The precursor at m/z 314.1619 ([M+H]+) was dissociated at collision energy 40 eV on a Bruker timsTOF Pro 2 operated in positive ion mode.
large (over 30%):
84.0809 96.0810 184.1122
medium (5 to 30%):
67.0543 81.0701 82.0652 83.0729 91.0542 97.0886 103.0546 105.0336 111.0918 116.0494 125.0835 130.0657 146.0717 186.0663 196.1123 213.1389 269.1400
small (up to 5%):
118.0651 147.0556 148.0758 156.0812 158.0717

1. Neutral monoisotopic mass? 313.1539
2. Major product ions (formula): 269.1400 C15H17N4O+, 186.0663 C10H8N3O+, 146.0717 C8H8N3+, 97.0886 C6H11N+, 96.0810 C6H10N+, 84.0809 C5H10N+, 83.0729 C5H9N+, 82.0652 C5H8N+
3. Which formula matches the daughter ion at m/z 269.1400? C15H17N4O+
4. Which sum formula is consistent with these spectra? C16H19N5O2
5. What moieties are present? amide, benzene ring
6. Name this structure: 1-[2-(4-phenyl-1H-1,2,3-triazol-1-yl)acetamido]cyclopentane-1-carboxamide
7. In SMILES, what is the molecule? NC(=O)C1(NC(=O)Cn2cc(-c3ccccc3)nn2)CCCC1
